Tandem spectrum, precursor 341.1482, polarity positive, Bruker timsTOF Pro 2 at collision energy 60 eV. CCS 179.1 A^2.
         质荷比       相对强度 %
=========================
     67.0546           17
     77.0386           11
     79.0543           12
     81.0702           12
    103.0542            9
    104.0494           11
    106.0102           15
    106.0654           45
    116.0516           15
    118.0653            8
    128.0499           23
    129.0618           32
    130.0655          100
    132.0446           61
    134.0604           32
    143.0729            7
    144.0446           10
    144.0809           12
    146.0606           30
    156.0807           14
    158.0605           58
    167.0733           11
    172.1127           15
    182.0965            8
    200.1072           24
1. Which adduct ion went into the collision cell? [M+H]+
2. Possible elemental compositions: C13H25ClN2O6 (+2.4 ppm), C17H19F3N2O2 (+3.1 ppm), C10H22FN6O4P (-4.4 ppm), C11H22ClFN6O3 (-4.9 ppm), C18H25ClO4 (-9.4 ppm); 61 CHNOPSFCl formulas within 10 ppm
3. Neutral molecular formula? C17H19F3N2O2
4. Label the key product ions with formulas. 158.0605 C10H8NO+, 132.0446 C8H6NO+, 130.0655 C9H8N+
5. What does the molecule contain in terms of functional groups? amide; benzene ring; trifluoromethyl
6. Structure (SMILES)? O=C(CC(=O)N1CC2(CCCC2)c2ccccc21)NCC(F)(F)F
